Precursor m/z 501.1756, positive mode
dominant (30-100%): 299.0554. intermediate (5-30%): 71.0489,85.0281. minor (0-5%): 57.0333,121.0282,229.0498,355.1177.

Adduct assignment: [M+H]+
Possible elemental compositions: C26H28O10 (+0.2 ppm), C21H28ClF2N6O2P (+3.1 ppm), C13H33ClN6O10S (+3.2 ppm); 213 CHNOPSFCl formulas within 5 ppm
Formula: C26H28O10
Note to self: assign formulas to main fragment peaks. 355.1177 C20H19O6+, 299.0554 C16H11O6+, 229.0498 C13H9O4+, 85.0281 C4H5O2+, 71.0489 C4H7O+, 57.0333 C3H5O+
What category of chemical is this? Phenylpropanoids and polyketides > Flavonoids
NPClassifier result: Shikimates and Phenylpropanoids / Flavonoids
Q: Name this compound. Baohuoside II
Can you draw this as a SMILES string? CC(C)=CCc1c(O)cc(O)c2c(=O)c(OC3OC(C)C(O)C(O)C3O)c(-c3ccc(O)cc3)oc12
Most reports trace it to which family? Berberidaceae
Instrument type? Orbitrap ID-X
Which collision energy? NCE 60
